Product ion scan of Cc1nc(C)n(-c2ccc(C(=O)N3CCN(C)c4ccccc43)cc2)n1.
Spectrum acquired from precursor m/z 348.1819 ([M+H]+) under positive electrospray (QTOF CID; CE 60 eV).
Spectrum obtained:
> 77.038  2 C6H5+
> 90.034  3 C6H4N+
> 92.050  3 C6H6N+
> 98.071  4 C4H8N3+
> 104.049  5 C7H6N+
> 105.057  4 C7H7N+
> 106.065  3 C7H8N+
> 131.061  20 C8H7N2+
> 133.076  6 C8H9N2+
> 147.092  8 C9H11N2+
> 159.057  5 C9H7N2O+
> 172.087  16 C10H10N3+
> 173.095  100
CCS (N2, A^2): 192.4
